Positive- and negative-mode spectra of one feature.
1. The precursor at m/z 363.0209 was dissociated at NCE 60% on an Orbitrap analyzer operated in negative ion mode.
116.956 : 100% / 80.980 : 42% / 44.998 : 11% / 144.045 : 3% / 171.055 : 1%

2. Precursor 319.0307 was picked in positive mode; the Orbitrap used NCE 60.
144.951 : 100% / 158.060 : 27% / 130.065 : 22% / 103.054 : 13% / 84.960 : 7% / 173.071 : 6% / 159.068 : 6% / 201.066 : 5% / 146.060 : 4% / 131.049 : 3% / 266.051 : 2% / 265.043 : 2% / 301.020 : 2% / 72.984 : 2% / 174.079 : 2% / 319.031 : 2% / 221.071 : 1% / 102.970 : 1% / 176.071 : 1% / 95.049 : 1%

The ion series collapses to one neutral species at 318.0227 from 363.0209 as [M+HCOO]-, 318.0234 from 319.0307 as [M+H]+.
What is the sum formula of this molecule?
C15H11ClN2O2S
Fragment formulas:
from the [M+HCOO]- precursor, 80.980 C4HS-
Molecular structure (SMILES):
O=C(NCc1cncc(-c2ccoc2)c1)c1ccc(Cl)s1
